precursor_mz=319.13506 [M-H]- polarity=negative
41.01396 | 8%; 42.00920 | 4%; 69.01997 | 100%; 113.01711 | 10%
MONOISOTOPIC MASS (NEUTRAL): 320.1419. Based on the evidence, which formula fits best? C14H20N6OS. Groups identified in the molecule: amide, thiazole. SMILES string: Cc1cnc(NC(=O)CC2(Cn3cnnn3)CCCCC2)s1. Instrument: Orbitrap ID-X. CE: NCE 60%.
